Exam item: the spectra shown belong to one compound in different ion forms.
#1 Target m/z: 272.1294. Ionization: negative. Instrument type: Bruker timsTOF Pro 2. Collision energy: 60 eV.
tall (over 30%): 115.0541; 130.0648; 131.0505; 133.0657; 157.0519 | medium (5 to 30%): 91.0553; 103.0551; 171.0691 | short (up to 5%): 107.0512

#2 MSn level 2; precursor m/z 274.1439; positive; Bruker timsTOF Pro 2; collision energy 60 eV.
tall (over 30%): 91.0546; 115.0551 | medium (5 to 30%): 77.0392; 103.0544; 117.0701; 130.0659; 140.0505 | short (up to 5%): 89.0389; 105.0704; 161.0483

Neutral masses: 273.1367 from 272.1294 as [M-H]-; 273.1366 from 274.1439 as [M+H]+.
{"formula": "C16H19NO3", "fragments": "from the [M-H]- precursor, 157.0519 C10H7NO-; 133.0657 C9H9O-; 131.0505 C9H7O-; 130.0648 C9H8N-; 115.0541 C9H7-", "smiles": "CCC1(C(=O)N2CCc3c(cccc3C(=O)O)C2)CC1", "name": "2-(1-ethylcyclopropanecarbonyl)-1,2,3,4-tetrahydroisoquinoline-5-carboxylic acid"}
